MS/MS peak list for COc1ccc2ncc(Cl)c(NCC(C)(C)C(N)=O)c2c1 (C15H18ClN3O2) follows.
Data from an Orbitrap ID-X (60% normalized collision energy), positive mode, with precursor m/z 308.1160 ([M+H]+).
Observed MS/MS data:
- (235.027,10)
- (221.047,100)
- (209.047,8)
- (207.031,9)
- (206.024,7)
- (194.024,6)
- (192.008,6)
- (190.029,74)
- (189.021,17)
- (178.029,40)
- (166.029,7)
- (151.018,4)
- (96.055,6)
- (57.070,6)
- (44.013,4)
